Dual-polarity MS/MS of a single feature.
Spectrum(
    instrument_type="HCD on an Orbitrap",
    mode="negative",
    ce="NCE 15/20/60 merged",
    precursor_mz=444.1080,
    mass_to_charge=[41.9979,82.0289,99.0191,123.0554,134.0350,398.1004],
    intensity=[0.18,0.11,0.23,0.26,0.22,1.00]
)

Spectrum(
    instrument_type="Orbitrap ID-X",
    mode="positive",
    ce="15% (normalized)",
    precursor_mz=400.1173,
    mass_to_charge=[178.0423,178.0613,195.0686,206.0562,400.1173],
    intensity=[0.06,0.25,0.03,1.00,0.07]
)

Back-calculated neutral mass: 399.1098 from 444.1080 as [M+HCOO]-, 399.1100 from 400.1173 as [M+H]+.
- Empirical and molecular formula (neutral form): C19H18ClN5O3
- Interpreted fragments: from the [M+H]+ precursor, 206.0562 C9H8N3O3+, 178.0613 C8H8N3O2+, 178.0423 C10H9ClN+
- To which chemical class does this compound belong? Indoles
- SMILES: Cc1nn(CC(=O)NCCc2c[nH]c3ccc(Cl)cc23)c(=O)c2noc(C)c12
- Which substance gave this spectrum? N-[2-(5-CHLORO-1H-INDOL-3-YL)ETHYL]-2-{3,4-DIMETHYL-7-OXO-6H,7H-[1,2]OXAZOLO[3,4-D]PYRIDAZIN-6-YL}ACETAMIDE
